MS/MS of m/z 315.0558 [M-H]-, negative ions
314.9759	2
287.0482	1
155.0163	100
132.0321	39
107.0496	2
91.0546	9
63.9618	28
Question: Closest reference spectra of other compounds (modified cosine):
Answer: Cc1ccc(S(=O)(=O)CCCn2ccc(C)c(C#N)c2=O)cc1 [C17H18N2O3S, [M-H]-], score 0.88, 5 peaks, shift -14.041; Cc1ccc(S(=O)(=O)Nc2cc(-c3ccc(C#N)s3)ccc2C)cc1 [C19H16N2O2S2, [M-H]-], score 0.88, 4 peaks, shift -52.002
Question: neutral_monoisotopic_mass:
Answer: 316.0630
Question: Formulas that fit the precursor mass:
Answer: C14H12N4O3S (+0.2 ppm), C9H15F3N4OS2 (-2.7 ppm), C9H7F3N8O2 (-4.2 ppm); 37 CHNOPSFCl formulas within 5 ppm
Question: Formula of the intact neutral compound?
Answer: C14H12N4O3S
Question: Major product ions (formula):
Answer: 63.9618 O2S-
Question: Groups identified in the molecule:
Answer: sulfonamide, benzene ring
Question: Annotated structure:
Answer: Cc1ccc(S(=O)(=O)Nn2nnc3ccccc3c2=O)cc1
Question: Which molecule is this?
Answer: 4-methyl-N-(4-oxo-1,2,3-benzotriazin-3(4H)-yl)benzenesulfonamide
Question: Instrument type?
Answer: Orbitrap ID-X
Question: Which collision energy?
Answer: NCE 15/20/60 merged
